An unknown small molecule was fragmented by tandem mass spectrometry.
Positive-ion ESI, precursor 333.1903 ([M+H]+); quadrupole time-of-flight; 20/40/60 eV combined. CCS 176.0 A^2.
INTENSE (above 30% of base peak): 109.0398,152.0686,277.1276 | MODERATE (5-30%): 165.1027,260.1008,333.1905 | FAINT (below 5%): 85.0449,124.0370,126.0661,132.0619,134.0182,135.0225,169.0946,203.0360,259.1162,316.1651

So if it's [M+H]+, the molecule itself is 333.1903 - 1.0073 = 332.1830 Da.
formula_candidates=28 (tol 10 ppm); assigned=C15H23F3N4O; error=+1.9 ppm; rdbe=5
Going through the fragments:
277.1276 C11H16F3N4O+, loss of butene (C4H8)
260.1008 C11H13F3N3O+, loss of C4H11N
165.1027 C9H13N2O+, loss of C6H11F3N2
152.0686 C6H9F3N+, loss of C9H15N3O
109.0398 C5H5N2O+, loss of C10H19F3N2
Candidate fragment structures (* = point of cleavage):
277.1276 *n1nc(C(=O)N2CC(N)CCC2C(F)(F)F)cc1C
165.1027 *C(=O)c1cc(C)n(C(C)(C)C)n1
109.0398 *C(=O)c1cc(C)n(*)n1
Annotated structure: 1-(1-tert-butyl-5-methyl-1H-pyrazole-3-carbonyl)-6-(trifluoromethyl)piperidin-3-amine (C15H23F3N4O), Cc1cc(C(=O)N2CC(N)CCC2C(F)(F)F)nn1C(C)(C)C
